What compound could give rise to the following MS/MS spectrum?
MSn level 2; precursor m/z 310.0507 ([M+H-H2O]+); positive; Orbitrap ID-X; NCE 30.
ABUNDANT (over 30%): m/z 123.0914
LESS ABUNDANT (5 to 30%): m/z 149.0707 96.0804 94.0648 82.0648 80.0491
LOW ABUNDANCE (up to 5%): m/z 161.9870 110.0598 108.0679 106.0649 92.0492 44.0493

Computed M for [M+H-H2O]+: 310.0507 + 17.0033 = 327.0540
42 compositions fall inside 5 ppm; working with C14H15Cl2N3O2 (-0.4 ppm; RDBE 8).
Assign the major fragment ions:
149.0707 C8H9N2O+, loss of C6H5Cl2N
123.0914 C7H11N2+, loss of C7H3Cl2NO
96.0804 C6H10N+, loss of C8H4Cl2N2O
94.0648 C6H8N+, loss of C8H6Cl2N2O
82.0648 C5H8N+, loss of C9H6Cl2N2O
Which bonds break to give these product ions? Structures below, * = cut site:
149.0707 *C(=O)NCC(*)c1cccn1C
123.0914 *NCC(*)c1cccn1C
96.0804 *C(*)c1cccn1C
94.0648 *C(*)c1cccn1C
The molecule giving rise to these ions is Cn1cccc1C(O)CNC(=O)Nc1ccc(Cl)c(Cl)c1 (C14H15Cl2N3O2).
